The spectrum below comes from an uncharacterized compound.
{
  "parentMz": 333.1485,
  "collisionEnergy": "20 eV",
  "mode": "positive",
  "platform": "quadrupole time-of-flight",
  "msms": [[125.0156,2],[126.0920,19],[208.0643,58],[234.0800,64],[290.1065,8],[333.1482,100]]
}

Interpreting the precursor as [M+H]+ gives M = 333.1485 - 1.0073, i.e. 332.1412 Da.
Candidates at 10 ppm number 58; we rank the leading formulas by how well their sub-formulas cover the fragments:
C12H18F2N6O3 +1.1 ppm, 100%
C14H24N2O5S +1.9 ppm, 100%
C15H20N6OS -2.1 ppm, 100%
C17H21ClN4O +2.5 ppm, 100%
Fragment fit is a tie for C17H21ClN4O and C12H18F2N6O3. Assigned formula C17H21ClN4O (+2.5 ppm, RDBE 9).
Explaining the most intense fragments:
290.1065 C15H17ClN3O+, loss of C2H5N
234.0800 C12H13ClN3+, loss of C5H9NO
208.0643 C10H11ClN3+, loss of C7H11NO
126.0920 C7H12NO+, loss of C10H10ClN3
Correct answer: CC1NCCCC1C(=O)Nc1nccn1Cc1ccccc1Cl with formula C17H21ClN4O
